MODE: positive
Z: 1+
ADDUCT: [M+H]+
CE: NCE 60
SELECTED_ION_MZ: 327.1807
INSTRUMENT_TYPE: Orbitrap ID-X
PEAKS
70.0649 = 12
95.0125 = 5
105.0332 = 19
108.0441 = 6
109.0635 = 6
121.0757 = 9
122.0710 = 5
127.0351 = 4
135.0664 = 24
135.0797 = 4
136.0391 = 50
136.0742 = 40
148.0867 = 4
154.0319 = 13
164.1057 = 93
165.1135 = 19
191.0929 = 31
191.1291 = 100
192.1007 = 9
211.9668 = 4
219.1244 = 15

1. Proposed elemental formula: C18H22N4O2
2. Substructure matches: amide; aniline nitrogen; benzene ring; pyrrolidine; pyrimidine
3. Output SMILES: Cc1cccc(OC(C)C(=O)Nc2cc(N3CCCC3)ncn2)c1
